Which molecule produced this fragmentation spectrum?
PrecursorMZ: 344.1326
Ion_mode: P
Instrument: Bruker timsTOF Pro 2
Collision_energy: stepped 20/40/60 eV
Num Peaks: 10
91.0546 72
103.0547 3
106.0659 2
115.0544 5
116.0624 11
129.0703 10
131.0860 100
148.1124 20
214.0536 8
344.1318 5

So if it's [M+H]+, the molecule itself is 344.1326 - 1.0073 = 343.1253 Da.
Mass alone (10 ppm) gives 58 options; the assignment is C19H21NO3S, error +3.2 ppm, RDBE 10.
Main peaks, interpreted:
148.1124 C10H14N+, loss of C9H8O3S
131.0860 C10H11+, loss of C9H11NO3S
129.0703 C10H9+, loss of C9H13NO3S
116.0624 C9H8+, loss of C10H14NO3S
91.0546 C7H7+, loss of C12H15NO3S; benzyl/tropylium
Bond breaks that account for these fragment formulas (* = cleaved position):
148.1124 *NC(c1ccccc1)C1CC1
131.0860 *C(c1ccccc1)C1CC1
129.0703 *C(c1ccccc1)C1CC1
91.0546 *c1ccccc1C
The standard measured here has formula C19H21NO3S and structure Cc1ccccc1S(=O)(=O)CC(=O)NC(c1ccccc1)C1CC1.
